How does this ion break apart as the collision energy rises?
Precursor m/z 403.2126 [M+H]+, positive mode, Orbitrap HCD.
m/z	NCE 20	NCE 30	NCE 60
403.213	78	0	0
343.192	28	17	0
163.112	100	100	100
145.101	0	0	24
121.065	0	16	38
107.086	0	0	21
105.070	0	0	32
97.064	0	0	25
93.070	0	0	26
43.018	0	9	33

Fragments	343.192 C21H27O4+; 163.112 C11H15O+; 145.101 C11H13+; 121.065 C8H9O+; 107.086 C8H11+; 105.070 C8H9+; 97.064 C6H9O+; 93.070 C7H9+
Formula	C23H30O6
Class	Steroids and steroid derivatives / Pregnane steroids
Name	Cortisone acetate
Smiles	CC(=O)OCC(=O)C1(O)CCC2C3CCC4=CC(=O)CCC4(C)C3C(=O)CC21C
